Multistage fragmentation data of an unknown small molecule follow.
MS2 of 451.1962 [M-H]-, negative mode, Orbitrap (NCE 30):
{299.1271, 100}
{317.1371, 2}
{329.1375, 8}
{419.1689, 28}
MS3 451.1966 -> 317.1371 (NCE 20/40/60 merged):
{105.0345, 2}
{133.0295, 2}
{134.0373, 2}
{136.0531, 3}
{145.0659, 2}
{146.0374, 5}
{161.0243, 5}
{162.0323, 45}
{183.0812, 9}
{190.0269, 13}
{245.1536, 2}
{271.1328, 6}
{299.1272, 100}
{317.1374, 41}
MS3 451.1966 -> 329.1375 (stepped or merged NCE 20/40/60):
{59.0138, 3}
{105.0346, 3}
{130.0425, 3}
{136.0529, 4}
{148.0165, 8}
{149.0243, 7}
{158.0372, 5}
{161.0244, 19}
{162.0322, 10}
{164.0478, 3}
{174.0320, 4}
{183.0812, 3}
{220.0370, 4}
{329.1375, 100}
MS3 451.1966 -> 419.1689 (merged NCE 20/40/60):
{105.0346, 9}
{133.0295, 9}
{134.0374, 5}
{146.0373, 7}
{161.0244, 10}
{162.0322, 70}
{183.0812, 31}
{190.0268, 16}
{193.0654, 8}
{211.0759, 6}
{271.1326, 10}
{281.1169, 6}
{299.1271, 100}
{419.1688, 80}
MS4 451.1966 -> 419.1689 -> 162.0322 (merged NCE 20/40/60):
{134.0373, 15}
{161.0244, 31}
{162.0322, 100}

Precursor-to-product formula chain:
C23H31O9- -(C5H10O4)-> C18H21O5-
C23H31O9- -(C4H10O4)-> C19H21O5-
C23H31O9- -(CH4O)-> C22H27O8- -(C13H21O5)-> C9H6O3-
1. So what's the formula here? C23H32O9
2. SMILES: CCCC=CC=CCCc1cc(O)c(C2OC(CO)C(O)C(O)C2O)c(O)c1C(=O)OC
